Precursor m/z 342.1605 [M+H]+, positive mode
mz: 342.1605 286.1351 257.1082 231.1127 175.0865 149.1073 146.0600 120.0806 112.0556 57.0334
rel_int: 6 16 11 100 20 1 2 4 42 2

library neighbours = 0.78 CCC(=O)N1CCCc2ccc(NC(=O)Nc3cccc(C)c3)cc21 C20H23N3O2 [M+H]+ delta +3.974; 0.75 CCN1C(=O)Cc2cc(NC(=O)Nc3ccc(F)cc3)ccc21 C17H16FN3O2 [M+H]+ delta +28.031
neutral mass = 341.1540
formula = C19H20FN3O2
smiles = CCC(=O)N1CCc2ccc(NC(=O)Nc3ccccc3F)cc2C1
instrument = Orbitrap ID-X
collision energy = NCE 30
